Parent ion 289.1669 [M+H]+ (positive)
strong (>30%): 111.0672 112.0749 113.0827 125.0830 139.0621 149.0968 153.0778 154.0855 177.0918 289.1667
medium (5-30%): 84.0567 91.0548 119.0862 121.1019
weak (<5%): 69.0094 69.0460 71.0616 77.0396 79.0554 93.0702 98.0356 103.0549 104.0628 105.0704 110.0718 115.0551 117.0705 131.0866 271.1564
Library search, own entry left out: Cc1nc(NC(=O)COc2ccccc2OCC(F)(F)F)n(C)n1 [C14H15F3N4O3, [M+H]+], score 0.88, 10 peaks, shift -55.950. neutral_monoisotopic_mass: 288.1586. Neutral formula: C15H20N4O2. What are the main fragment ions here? 139.0621 C5H7N4O+; 113.0827 C4H9N4+; 111.0672 C4H7N4+. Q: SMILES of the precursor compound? Cc1cc(C)c(OCC(=O)Nc2nc(C)nn2C)c(C)c1. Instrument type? Bruker timsTOF Pro 2. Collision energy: stepped 20/40/60 eV. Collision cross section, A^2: 173.3.
